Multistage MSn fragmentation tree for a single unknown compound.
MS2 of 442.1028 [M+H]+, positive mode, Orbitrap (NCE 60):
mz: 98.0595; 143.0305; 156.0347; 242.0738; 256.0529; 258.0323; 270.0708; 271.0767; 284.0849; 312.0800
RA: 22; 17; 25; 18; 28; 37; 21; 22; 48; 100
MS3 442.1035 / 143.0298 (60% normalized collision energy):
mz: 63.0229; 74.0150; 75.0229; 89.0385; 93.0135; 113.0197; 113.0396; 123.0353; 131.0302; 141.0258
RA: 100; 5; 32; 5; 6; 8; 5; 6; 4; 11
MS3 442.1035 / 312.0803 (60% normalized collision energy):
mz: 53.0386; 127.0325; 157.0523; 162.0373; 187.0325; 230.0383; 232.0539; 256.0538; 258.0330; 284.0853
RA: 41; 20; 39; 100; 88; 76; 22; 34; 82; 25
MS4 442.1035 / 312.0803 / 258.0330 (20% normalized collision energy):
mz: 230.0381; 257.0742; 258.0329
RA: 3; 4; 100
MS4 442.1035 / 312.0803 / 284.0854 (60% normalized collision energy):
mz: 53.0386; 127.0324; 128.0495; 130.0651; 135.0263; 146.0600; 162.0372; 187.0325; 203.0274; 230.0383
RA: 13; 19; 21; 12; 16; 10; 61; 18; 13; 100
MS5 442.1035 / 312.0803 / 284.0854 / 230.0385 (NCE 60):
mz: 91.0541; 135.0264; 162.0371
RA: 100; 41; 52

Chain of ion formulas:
C22H18F2N3O3S+, minus C15H13N3O2S gives C7H5F2O+
C22H18F2N3O3S+, minus C6H4F2O gives C16H14N3O2S+, minus C4H6 gives C12H8N3O2S+
C22H18F2N3O3S+, minus C6H4F2O gives C16H14N3O2S+, minus CO gives C15H14N3OS+, minus C4H6 gives C11H8N3OS+
Anyone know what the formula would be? C22H17F2N3O3S
SMILES: Cc1nc2scc(-c3cccc(NC(=O)COc4ccc(F)cc4F)c3)n2c(=O)c1C
